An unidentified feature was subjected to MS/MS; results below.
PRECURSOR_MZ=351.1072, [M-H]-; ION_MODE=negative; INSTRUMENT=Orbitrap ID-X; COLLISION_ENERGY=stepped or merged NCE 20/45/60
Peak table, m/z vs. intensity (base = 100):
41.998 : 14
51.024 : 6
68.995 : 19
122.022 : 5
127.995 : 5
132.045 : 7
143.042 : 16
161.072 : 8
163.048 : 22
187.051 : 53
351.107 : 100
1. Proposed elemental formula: C16H15F3N4O2
2. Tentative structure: Cc1nn(CC(F)(F)F)cc1C(=O)Nc1ccc2c(c1)C(=O)NCC2
